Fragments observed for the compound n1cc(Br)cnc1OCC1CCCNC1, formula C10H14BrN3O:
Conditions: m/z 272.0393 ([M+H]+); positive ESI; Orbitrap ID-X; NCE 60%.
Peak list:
- LOW: 41.038 [C3H5+], 55.054 [C4H7+], 81.069 [C6H9+]
- MID: 56.049 [C3H6N+], 69.070 [C5H9+], 70.065 [C4H8N+]
- HIGH: 44.049 [C2H6N+], 98.096 [C6H12N+]
